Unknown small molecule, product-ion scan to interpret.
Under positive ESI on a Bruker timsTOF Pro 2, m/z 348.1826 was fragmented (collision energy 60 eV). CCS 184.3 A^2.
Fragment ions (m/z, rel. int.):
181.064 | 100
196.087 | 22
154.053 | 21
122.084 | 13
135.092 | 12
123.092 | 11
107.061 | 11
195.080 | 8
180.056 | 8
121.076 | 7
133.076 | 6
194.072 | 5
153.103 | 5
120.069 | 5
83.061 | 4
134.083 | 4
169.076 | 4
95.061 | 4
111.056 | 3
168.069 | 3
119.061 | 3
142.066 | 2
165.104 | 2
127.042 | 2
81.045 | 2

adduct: [M+H]+
formula: C20H21N5O
smiles: Cc1ccc2ncc(C#N)c(NCC3CCOC3c3nccn3C)c2c1
